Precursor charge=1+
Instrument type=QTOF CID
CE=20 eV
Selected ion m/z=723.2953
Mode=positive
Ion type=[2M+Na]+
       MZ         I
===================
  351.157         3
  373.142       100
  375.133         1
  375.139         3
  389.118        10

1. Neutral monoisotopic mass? 350.1525
2. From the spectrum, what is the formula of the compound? C15H22N6O2S
3. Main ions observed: 373.142 C15H22N6NaO2S+
